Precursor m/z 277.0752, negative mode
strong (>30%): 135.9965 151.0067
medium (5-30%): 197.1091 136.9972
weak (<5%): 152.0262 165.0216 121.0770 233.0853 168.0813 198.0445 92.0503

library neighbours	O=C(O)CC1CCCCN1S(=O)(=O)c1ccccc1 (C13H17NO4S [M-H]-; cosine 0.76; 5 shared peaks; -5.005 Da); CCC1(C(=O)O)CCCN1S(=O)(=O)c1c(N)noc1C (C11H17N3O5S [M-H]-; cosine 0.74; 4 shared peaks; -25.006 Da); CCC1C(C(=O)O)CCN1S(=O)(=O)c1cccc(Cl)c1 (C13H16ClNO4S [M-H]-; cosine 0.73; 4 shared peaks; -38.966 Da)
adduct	[M-H]-
formula	C14H15ClN2O2
smiles	CC1(C(=O)O)CCN(c2ccc(Cl)cc2C#N)CC1
instrument	Bruker timsTOF Pro 2
collision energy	40 eV
ccs	167.0
